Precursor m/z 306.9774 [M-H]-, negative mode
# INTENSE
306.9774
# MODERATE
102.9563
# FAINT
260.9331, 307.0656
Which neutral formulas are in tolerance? C13H9ClN2OS2 (+0.6 ppm), C10H5Cl2F3N4 (+1.1 ppm), C15H4ClF3O2 (-1.7 ppm), C7H10F2O7S2 (+3.5 ppm); 41 CHNOPSFCl formulas within 5 ppm. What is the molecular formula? C13H9ClN2OS2. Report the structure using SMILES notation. c1c(C)c(Cl)cc2nc(NC(=O)c3cccs3)sc12. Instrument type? Orbitrap ID-X. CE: NCE 20%.
